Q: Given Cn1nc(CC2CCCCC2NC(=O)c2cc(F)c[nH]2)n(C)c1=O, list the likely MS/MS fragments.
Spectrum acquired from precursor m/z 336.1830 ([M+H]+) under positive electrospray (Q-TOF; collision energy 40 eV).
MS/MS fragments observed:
strong (>30%): 126.0666 [C5H8N3O+] 208.1449 [C11H18N3O+]
medium (5-30%): 81.0699 [C6H9+] 112.0198 [C5H3FNO+] 128.0821 [C5H10N3O+]
weak (<5%): 140.0825 225.1711 [C11H21N4O+]
Ion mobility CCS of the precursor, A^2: 181.5
